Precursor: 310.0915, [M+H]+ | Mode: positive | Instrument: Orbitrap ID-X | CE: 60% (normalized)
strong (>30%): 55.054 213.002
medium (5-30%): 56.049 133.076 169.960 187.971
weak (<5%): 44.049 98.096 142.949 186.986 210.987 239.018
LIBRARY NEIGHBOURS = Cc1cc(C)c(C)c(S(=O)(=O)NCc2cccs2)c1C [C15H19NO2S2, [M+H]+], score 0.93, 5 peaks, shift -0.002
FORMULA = C14H20BrN3
GROUPS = tertiary amine, pyridine, piperazine, aryl bromide
SMILES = Cc1nc(N2CCN(CC3CC3)CC2)ccc1Br
